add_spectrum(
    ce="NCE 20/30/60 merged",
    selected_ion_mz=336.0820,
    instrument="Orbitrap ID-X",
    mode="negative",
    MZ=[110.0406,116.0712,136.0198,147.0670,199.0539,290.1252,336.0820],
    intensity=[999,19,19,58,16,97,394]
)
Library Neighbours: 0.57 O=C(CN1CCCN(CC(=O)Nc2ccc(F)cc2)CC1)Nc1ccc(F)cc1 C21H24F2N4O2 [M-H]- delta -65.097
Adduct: [M-H]-
Neutral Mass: 337.0896
Formula: C15H16FN3O3S
Fragments: 110.0406 C6H5FN-
Groups: amide; sulfonamide; benzene ring; pyridine; aryl fluoride
Smiles: CN(C)S(=O)(=O)c1cccc(NC(=O)Cc2ccc(F)cn2)c1
